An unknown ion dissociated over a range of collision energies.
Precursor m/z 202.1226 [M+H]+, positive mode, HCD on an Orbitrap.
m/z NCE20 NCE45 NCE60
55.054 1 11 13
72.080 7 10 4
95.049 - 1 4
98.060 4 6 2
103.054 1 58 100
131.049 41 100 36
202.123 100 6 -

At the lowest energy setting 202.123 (C13H16NO+) is the base peak; at the highest, 103.054 (C8H7+) is.
{"fragments": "131.049 C9H7O+, 103.054 C8H7+, 55.054 C4H7+", "formula": "C13H15NO", "class": "Phenylpropanoids and polyketides / Cinnamic acids and derivatives", "name": "1-Cinnamoylpyrrolidine", "smiles": "O=C(C=Cc1ccccc1)N1CCCC1", "main_family": "Piperaceae"}
